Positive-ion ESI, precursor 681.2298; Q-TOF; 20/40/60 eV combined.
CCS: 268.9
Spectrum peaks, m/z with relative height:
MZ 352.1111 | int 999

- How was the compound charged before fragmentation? [2M+Na]+
- Monoisotopic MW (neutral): 329.1198
- Formula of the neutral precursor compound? C17H19N3O2S
